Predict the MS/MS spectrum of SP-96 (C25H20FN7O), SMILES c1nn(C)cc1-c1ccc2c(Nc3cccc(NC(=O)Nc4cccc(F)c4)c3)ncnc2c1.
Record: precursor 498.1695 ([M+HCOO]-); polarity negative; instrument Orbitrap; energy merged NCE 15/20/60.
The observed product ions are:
m/z	int
224.0937	35.3
273.1022	7.2
315.1350	56.9
341.1137	8.5
452.1624	100.0
